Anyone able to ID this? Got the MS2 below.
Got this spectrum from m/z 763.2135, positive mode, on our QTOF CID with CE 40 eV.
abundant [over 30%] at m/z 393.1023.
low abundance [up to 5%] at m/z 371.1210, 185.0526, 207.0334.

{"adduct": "[2M+Na]+", "formula": "C20H16F2N2O3", "rdbe": "13", "groups": "amide; benzene ring; pyridine; aryl fluoride", "smiles": "c1(Oc2ccccc2)ccc(OCC(=O)N(C)c2ncc(F)cc2F)cc1"}
